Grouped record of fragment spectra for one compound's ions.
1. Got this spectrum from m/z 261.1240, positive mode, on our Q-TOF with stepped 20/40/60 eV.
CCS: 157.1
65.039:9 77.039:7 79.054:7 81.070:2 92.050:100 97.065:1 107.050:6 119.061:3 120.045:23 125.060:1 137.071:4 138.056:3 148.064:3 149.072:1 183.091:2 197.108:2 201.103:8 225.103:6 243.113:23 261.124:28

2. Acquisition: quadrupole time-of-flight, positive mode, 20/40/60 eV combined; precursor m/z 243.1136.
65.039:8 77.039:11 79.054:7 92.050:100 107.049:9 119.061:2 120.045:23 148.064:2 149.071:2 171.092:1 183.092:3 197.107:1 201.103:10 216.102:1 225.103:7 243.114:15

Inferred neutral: 260.1167 from 261.1240 as [M+H]+, 260.1169 from 243.1136 as [M+H-H2O]+
Q: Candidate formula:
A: C14H16N2O3
Q: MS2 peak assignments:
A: from the [M+H]+ precursor, 243.113 C14H15N2O2+, 201.103 C12H13N2O+, 120.045 C7H6NO+, 92.050 C6H6N+, 65.039 C5H5+
Q: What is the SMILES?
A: Cc1ccnc(C(=O)NC2CC2C2CC2C(=O)O)c1
